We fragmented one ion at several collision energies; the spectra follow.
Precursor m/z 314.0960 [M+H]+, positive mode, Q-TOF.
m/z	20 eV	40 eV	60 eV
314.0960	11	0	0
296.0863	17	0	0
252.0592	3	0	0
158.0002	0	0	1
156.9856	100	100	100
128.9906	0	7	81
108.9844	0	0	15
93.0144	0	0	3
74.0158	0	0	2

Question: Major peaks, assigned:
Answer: 296.0863 C15H16ClFNO2+; 156.9856 C7H3ClFO+; 128.9906 C6H3ClF+; 108.9844 C6H2Cl+
Question: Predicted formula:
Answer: C15H17ClFNO3
Question: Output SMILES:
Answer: O=C(O)CCC1CCCN(C(=O)c2ccc(Cl)cc2F)C1
